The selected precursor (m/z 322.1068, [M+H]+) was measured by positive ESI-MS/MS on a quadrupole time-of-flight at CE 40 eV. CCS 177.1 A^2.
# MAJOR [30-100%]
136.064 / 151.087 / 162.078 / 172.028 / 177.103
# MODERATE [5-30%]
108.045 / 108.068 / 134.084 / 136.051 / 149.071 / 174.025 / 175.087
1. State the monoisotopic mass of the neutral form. 321.0993
2. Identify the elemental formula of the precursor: C14H17ClN5O2+
3. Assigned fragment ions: 177.103 C10H13N2O+, 175.087 C10H11N2O+, 172.028 C6H7ClN3O+, 151.087 C8H11N2O+, 149.071 C8H9N2O+, 134.084 C8H10N2+, 108.068 C6H8N2+, 108.045 C6H6NO+
4. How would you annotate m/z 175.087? C10H11N2O+
5. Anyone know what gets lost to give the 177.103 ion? C4H4ClN3O
6. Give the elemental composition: C14H16ClN5O2
7. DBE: 9
8. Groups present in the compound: methoxy; pyridine; piperazine; aryl chloride
9. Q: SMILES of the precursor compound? COc1ccc(N2CCN(c3cn[nH]c(=O)c3Cl)CC2)nc1
